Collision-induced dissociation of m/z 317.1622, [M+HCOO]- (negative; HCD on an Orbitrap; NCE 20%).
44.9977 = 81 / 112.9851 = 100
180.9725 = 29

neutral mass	272.1637
formula	C15H20N4O
groups	urea; benzene ring; pyrazole
smiles	Cn1cc(NC(=O)NC(C)(C)C)c(-c2ccccc2)n1
